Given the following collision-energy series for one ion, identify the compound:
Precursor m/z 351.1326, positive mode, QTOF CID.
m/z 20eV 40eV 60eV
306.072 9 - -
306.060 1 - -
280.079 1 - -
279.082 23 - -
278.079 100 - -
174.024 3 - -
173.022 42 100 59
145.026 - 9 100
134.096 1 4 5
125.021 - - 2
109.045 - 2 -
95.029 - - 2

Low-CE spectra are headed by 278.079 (C15H11F3NO+); high-CE spectra are headed by 145.026 (C7H4F3+).
- What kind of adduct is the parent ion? [M+H]+
- Which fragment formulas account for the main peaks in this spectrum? 278.079 C15H11F3NO+, 173.022 C8H4F3O+, 145.026 C7H4F3+
- Which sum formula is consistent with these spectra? C18H17F3N2O2
- Structure, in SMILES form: CN(C)C(=O)C(NC(=O)c1ccccc1C(F)(F)F)c1ccccc1
